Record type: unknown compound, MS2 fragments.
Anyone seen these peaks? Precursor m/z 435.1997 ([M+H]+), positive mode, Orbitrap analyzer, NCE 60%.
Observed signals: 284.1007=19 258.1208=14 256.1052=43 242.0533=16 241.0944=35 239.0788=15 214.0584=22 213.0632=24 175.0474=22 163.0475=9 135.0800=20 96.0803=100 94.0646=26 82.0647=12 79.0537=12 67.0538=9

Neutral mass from [M+H]+: 435.1997 - 1.0073 = 434.1924 Da.
Of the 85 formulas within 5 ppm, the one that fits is C22H25F3N4O2 (-1.2 ppm, RDBE 11).
Subformula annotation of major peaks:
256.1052 C12H13F3N3+, loss of C10H13NO2
241.0944 C12H12F3N2+, loss of C10H14N2O2
213.0632 C10H8F3N2+, loss of C12H18N2O2
175.0474 C7H6F3N2+, loss of C15H20N2O2
135.0800 C9H11O+, loss of C13H15F3N4O
96.0803 C6H10N+, loss of C16H16F3N3O2
94.0646 C6H8N+, loss of C16H18F3N3O2
Interpreted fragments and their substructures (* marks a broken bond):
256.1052 *N1CCC2CN(c3ccc(C(F)(F)F)cn3)CC21
241.0944 *CCC1CN(c2ccc(C(F)(F)F)cn2)CC1*
213.0632 *C1CN(c2ccc(C(F)(F)F)cn2)CC1*
135.0800 *CCc1ccc(OC)cc1
The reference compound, COc1ccc(CCNC(=O)N2CCC3CN(c4ccc(C(F)(F)F)cn4)CC32)cc1, has the formula C22H25F3N4O2.
